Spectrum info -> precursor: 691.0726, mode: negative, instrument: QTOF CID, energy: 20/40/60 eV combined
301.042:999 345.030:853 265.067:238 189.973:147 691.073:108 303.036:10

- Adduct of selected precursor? [2M-H]-
- MolecularFormula: C13H15ClN2O5S
- Enter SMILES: CC1(CNS(=O)(=O)c2ccc(C(=O)O)c(Cl)c2)CCC(=O)N1
